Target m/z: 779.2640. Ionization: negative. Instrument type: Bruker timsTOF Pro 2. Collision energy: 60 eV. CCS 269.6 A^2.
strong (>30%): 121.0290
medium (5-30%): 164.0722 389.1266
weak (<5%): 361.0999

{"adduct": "[2M-H]-", "formula": "C20H23ClN2O4", "precursor_ion": "C40H45Cl2N4O8-", "groups": "phenol; urea; benzene ring; aryl chloride", "smiles": "CCOc1ccc(Cl)cc1CCNC(=O)N1CCOc2cc(O)ccc2C1"}
